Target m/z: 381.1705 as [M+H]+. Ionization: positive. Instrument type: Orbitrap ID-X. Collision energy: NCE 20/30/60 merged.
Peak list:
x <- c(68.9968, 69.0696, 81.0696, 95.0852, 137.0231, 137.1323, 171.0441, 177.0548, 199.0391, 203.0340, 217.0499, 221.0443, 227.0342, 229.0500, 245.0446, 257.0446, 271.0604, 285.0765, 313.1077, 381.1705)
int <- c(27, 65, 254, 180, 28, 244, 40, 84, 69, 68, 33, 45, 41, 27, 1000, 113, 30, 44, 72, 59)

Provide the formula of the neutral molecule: C23H24O5
So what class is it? 1-benzopyrans
Enter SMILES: Oc1cc(O)c2c(=O)c3cc(OCC=C(C)CCC=C(C)C)ccc3oc2c1
Name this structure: 7-[(2E)-3,7-dimethylocta-2,6-dienoxy]-1,3-dihydroxyxanthen-9-one
Note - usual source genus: Cratoxylum
